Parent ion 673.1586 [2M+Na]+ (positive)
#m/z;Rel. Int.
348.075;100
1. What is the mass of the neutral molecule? 325.0845
2. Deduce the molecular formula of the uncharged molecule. C12H15N5O4S
3. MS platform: Bruker timsTOF Pro 2
4. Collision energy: 20 eV
5. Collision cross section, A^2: 257.3
